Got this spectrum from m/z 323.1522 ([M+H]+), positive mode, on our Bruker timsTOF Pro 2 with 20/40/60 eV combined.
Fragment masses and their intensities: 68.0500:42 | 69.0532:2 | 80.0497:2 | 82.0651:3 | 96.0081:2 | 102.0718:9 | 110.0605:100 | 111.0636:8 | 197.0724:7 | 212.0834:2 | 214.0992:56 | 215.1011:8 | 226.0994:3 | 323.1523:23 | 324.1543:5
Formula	C15H19FN4O3
Smiles	Cc1noc(C)c1CN1CC(F)CC1CNC(=O)c1ccon1
